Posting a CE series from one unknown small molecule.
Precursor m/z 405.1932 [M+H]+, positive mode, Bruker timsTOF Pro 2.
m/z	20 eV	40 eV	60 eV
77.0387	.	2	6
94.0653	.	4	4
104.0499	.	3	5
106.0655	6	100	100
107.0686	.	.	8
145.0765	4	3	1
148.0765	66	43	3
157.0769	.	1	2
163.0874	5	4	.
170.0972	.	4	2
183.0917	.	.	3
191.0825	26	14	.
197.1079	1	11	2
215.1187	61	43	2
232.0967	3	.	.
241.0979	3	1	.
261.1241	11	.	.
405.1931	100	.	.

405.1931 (C23H25N4O3+) rules the low-energy spectrum, and 106.0655 (C7H8N+) rules the high-energy one.
Fragment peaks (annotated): 261.1241 C14H17N2O3+; 215.1187 C13H15N2O+; 197.1079 C13H13N2+; 191.0825 C10H11N2O2+; 148.0765 C9H10NO+; 106.0655 C7H8N+. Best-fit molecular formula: C23H24N4O3. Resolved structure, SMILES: CC(=O)Nc1ccc(CNC(=O)C2CCOC2c2cnn(-c3ccccc3)c2)cc1.
